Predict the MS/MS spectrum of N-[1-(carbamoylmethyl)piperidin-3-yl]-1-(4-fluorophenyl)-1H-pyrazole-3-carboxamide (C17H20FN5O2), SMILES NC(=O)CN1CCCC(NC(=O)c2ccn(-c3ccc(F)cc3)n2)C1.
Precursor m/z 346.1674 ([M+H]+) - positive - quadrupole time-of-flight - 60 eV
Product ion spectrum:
**LARGE [30-100%]** 96.081 [C6H10N+] 189.047 [C10H6FN2O+]
**MEDIUM [5-30%]** 81.058 84.082 [C5H10N+] 94.066 134.041
**SMALL [0-5%]** 79.055 [C6H7+] 80.050 103.019 120.021 160.043 [C9H5FN2+] 161.051 [C9H6FN2+]
